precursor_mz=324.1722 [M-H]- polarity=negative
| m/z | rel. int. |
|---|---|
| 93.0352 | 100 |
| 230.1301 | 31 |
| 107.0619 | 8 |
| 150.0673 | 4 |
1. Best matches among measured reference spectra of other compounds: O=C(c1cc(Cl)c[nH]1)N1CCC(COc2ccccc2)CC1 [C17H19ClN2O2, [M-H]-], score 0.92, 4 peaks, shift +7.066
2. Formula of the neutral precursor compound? C19H23N3O2
3. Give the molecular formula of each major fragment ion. 230.1301 C13H16N3O-, 107.0619 C6H7N2-, 93.0352 C6H5O-
4. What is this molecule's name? 5-cyclopropyl-N-[(1r,4r)-4-phenoxycyclohexyl]-1H-pyrazole-3-carboxamide
5. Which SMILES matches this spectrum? O(c1ccccc1)C1CCC(NC(=O)c2cc(C3CC3)[nH]n2)CC1
6. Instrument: Bruker timsTOF Pro 2
7. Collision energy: 40 eV
8. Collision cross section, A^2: 196.9
